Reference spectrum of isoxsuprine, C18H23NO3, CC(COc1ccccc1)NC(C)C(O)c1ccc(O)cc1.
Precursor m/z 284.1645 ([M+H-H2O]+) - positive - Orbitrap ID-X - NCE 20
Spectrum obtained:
intense [> 30 %]: 284.164 | moderate [5–30 %]: 190.122, 150.091, 135.080 | faint [≤ 5 %]: 149.083, 107.049
